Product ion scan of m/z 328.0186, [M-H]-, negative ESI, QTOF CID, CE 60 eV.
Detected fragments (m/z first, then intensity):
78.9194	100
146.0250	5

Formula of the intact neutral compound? C13H16BrNO4. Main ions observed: 146.0250 C8H4NO2-, 78.9194 Br-. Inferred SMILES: COc1ccc(Br)c(C(=O)NC(C(=O)O)C(C)C)c1.
